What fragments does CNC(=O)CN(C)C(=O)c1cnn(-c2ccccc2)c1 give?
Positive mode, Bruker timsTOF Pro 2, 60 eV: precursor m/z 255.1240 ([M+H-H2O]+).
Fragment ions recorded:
mz:132.0816 ab:30
mz:117.0579 ab:32
mz:115.0550 ab:46
mz:105.0707 ab:30
mz:96.0562 ab:35 [C4H6N3+]
mz:94.0405 ab:100 [C4H4N3+]
mz:91.0545 ab:31
mz:67.0294 ab:71 [C3H3N2+]
